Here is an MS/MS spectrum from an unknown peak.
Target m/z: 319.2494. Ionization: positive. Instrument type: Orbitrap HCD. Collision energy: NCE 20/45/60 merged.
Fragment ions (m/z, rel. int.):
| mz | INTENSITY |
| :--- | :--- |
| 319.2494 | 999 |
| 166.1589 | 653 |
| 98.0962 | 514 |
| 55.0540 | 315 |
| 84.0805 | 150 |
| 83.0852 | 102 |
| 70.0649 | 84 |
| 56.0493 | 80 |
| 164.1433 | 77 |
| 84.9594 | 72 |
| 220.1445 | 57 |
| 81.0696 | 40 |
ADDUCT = [M+H]+
FORMULA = C18H30N4O
SMILES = COCc1nc(C)cc(NC2CCN(CC3CCCC3)CC2)n1
